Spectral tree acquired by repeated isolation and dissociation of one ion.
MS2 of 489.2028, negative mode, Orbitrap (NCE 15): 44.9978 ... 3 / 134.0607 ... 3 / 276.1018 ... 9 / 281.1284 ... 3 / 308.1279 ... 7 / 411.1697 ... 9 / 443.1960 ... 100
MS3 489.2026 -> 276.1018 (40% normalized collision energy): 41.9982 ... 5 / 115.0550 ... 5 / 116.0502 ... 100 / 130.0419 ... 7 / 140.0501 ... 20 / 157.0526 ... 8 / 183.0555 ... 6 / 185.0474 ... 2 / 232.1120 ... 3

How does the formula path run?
C28H29N2O6- -(C10H15NO4)-> C18H14NO2-
Adduct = [M+HCOO]-
Formula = C27H28N2O4
Smiles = COC(=O)C(Cc1ccccc1)NC(=O)C(Cc1ccccc1)NC(=O)c1ccc(C)cc1
